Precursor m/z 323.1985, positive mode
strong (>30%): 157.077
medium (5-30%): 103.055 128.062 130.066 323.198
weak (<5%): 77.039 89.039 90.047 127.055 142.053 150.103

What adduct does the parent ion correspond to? [M+H]+. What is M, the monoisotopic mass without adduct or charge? 322.1906. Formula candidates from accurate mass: C18H22N6 (+2.0 ppm), C13H28FN4O2P (-6.7 ppm), C15H26N6S (-8.5 ppm); 25 CHNOPSFCl formulas within 10 ppm. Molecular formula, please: C18H22N6. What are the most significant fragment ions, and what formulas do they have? 157.077 C10H9N2+; 130.066 C9H8N+; 128.062 C10H8+; 127.055 C10H7+; 103.055 C8H7+. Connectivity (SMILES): CCc1nc2n(n1)CC(NCc1ccc(-n3cccn3)cc1)CC2. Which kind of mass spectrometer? Bruker timsTOF Pro 2. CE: 20/40/60 eV combined. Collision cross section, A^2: 170.0.
